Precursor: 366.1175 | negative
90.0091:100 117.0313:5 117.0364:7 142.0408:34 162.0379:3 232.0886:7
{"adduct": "[M-H]-", "candidate_formulas": "C19H15F2N5O (+0.8 ppm), C9H21F3N5O5P (+4.2 ppm), C15H22N5O2PS (+4.3 ppm); 91 CHNOPSFCl formulas within 10 ppm", "formula": "C19H15F2N5O", "precursor_ion": "C19H14F2N5O-", "name": "4-(5-amino-4-cyano-1H-pyrazol-1-yl)-N-(2,2-difluoro-1-phenylethyl)benzamide", "smiles": "N#Cc1cnn(-c2ccc(C(=O)NC(c3ccccc3)C(F)F)cc2)c1N", "instrument": "Bruker timsTOF Pro 2", "collision_energy": "60 eV", "ccs": "193.8"}
